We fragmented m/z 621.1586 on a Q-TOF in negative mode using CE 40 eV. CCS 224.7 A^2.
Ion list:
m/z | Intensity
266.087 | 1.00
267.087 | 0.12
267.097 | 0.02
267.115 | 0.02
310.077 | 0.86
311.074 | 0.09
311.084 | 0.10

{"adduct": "[2M-H]-", "formula": "C14H17NO5S", "precursor_ion": "C28H33N2O10S2-"}
